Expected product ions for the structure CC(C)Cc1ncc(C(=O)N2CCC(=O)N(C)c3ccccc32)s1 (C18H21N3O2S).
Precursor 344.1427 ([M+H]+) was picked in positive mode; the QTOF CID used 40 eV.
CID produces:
(344.1420,2);(272.1219,4);(170.0450,3);(168.0486,57);(161.0718,8);(159.0921,2);(149.0713,2);(140.0535,100);(133.0767,5);(126.0009,2);(83.9901,4)
Ion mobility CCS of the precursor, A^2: 183.6
